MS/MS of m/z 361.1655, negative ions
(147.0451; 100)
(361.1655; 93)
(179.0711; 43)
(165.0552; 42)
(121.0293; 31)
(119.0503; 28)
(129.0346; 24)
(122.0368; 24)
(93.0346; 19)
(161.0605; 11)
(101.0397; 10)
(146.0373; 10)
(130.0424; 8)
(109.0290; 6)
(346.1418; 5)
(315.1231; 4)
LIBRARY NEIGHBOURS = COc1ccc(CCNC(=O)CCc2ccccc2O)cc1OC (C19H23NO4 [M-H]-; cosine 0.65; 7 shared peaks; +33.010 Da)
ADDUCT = [M-H]-
NEUTRAL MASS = 362.1729
CANDIDATE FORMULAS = C20H26O6 (-0.4 ppm), C14H27N4O5P (+2.4 ppm), C11H20F2N10O2 (-3.0 ppm), C17H18N10 (+3.3 ppm), C13H24ClFN8O (-4.9 ppm); 34 CHNOPSFCl formulas within 5 ppm
FORMULA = C20H26O6
PRECURSOR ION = C20H25O6-
FRAGMENTS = 179.0711 C10H11O3-, 165.0552 C9H9O3-, 147.0451 C9H7O2-
NP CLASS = Shikimates and Phenylpropanoids / Lignans
SMILES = c1(CC(CO)C(CO)Cc2ccc(O)c(OC)c2)ccc(O)c(OC)c1
NAME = Secoisolariciresinol
REPORTED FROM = Vitis vinifera, Taxus wallichiana and others
INSTRUMENT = Orbitrap ID-X, MSn scans merged into one pseudo-MS2
COLLISION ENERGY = merged NCE 20/40/45/60
